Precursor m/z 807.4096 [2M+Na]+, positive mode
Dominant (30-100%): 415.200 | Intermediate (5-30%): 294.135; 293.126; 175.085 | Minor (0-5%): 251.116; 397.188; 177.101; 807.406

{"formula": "C24H28N2O3", "rdbe": "12", "smiles": "CCc1ccccc1OC(C(=O)N1CCCC2(CNC(=O)C2)C1)c1ccccc1", "name": "7-[2-(2-ethylphenoxy)-2-phenylacetyl]-2,7-diazaspiro[4.5]decan-3-one", "instrument": "Bruker timsTOF Pro 2", "collision_energy": "stepped 20/40/60 eV", "ccs": "278.9"}
